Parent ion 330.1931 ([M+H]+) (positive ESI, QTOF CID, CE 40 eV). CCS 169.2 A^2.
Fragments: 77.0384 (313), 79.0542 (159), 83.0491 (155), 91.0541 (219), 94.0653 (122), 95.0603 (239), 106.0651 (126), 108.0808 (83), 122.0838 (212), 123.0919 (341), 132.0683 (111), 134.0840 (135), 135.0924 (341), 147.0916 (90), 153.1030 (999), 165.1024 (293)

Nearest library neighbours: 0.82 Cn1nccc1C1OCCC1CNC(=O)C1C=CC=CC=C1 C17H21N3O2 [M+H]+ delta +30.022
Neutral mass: 329.1852
Possible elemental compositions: C17H23N5O2 (+2.0 ppm), C9H27N7O4S (+3.9 ppm), C12H29FN3O4P (-6.5 ppm), C14H27N5O2S (-8.3 ppm); 26 CHNOPSFCl formulas within 10 ppm
Elemental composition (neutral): C17H23N5O2
Elucidated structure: C#CCCC1(CCC(=O)NCC2CCOC2c2ccnn2C)N=N1
